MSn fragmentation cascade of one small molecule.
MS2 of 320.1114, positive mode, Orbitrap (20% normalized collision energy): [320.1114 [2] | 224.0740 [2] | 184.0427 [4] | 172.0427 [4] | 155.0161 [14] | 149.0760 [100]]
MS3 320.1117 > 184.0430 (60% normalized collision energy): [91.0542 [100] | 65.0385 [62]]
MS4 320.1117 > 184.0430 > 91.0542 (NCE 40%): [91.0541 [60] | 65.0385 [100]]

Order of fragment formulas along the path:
C17H19FNO2S+ -(C9H9F)-> C8H10NO2S+ -(CH3NO2S)-> C7H7+
ADDUCT	[M+H]+
FORMULA	C17H18FNO2S
SMILES	Cc1ccc(S(=O)(=O)N2CCCC2c2ccc(F)cc2)cc1
NAME	Ro 67-7476
